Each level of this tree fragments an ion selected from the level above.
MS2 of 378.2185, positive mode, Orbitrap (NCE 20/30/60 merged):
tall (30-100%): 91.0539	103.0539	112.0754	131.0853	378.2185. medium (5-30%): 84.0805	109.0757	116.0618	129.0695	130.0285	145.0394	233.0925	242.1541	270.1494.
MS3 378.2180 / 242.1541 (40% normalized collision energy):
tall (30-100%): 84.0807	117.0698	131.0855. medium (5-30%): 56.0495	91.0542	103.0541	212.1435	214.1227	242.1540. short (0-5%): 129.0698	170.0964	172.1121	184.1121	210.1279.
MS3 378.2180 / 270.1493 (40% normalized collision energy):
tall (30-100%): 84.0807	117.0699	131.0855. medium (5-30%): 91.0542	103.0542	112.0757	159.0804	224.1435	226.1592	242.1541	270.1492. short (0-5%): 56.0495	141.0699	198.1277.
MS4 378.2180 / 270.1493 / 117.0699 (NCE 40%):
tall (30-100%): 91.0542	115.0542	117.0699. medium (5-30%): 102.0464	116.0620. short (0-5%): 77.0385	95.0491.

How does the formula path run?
C23H28N3O2+, minus C7H8N2O gives C16H20NO+
C23H28N3O2+, minus C6H8N2 gives C17H20NO2+, minus C8H11NO2 gives C9H9+
1. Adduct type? [M+H]+
2. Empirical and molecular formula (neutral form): C23H27N3O2
3. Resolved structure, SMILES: Cc1ccc(NC(=O)C2CCCN(C(=O)C3(c4ccccc4)CCC3)C2)nc1
